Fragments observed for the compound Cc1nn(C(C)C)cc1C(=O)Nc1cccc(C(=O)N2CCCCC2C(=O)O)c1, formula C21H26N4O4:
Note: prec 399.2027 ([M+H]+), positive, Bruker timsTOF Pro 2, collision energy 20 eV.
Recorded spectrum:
[
m/z=84.081 | ab=4 | ann=C5H10N+
m/z=270.124 | ab=100 | ann=C15H16N3O2+
m/z=353.198 | ab=14 | ann=C20H25N4O2+
m/z=399.203 | ab=26 | ann=C21H27N4O4+
]
Ion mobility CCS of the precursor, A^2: 199.4
